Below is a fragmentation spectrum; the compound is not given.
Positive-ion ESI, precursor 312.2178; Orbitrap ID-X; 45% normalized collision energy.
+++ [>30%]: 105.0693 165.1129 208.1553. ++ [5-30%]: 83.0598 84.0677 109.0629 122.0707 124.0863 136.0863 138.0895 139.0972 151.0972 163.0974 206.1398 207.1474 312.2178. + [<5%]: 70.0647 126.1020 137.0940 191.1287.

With [M+H]+ as the ion type, we get M = 312.2178 - 1.0073 = 311.2105.
Within 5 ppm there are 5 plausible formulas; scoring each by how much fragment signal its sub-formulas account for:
C10H29N7O2S +0.6 ppm, 3%
C18H25N5 -1.5 ppm, 100%
C17H29NO4 +2.8 ppm, 30%
Only C18H25N5 explains m/z 138.0895, assigning it to C6H10N4+; C17H29NO4 does not.
Scoring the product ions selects C18H25N5 (mass error -1.5 ppm, RDBE 9).
Explaining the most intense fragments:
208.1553 C10H18N5+, loss of C8H8
165.1129 C8H13N4+, loss of C10H13N
151.0972 C7H11N4+, loss of C11H15N
138.0895 C6H10N4+, loss of C12H16N
105.0693 C8H9+, loss of C10H17N5
Give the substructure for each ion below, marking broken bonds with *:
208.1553 *N1CCN(c2ccc(N(C)C)nn2)CC1
138.0895 *N(*)c1ccc(N(C)C)nn1
105.0693 *C(C)c1ccccc1
This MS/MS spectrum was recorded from CC(c1ccccc1)N1CCN(c2ccc(N(C)C)nn2)CC1, which has the formula C18H25N5.
